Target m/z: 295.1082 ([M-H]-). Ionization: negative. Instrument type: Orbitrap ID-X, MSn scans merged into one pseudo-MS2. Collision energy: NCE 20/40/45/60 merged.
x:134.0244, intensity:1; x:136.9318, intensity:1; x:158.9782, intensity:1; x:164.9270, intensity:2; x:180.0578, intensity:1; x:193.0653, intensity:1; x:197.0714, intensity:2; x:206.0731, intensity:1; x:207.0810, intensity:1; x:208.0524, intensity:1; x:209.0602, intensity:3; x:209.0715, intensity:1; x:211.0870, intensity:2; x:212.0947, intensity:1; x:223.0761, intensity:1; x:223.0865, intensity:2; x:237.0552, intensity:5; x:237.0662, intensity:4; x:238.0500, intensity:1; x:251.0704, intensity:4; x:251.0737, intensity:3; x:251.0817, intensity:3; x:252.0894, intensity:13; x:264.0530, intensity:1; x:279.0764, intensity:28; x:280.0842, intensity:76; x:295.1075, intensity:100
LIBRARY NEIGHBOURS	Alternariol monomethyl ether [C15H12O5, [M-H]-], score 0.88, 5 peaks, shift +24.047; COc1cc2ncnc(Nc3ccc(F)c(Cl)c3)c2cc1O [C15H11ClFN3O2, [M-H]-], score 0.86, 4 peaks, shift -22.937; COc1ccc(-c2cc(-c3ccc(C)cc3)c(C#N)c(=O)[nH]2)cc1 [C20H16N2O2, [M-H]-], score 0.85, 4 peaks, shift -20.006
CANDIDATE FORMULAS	C17H16N2O3 (-2.1 ppm), C8H18FN6O3P (-2.5 ppm), C10H22ClN4O2P (-4.8 ppm); 17 CHNOPSFCl formulas within 5 ppm
FORMULA	C17H16N2O3
FRAGMENTS	280.0842 C16H12N2O3-; 279.0764 C16H11N2O3-; 252.0894 C15H12N2O2-
NEUTRAL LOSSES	CH3 (a methyl radical) to 280.0842
CLASS	Organoheterocyclic compounds > Azoles > Pyrazoles
SMILES	COc1ccc(-c2c(-c3ccc(O)cc3O)n[nH]c2C)cc1
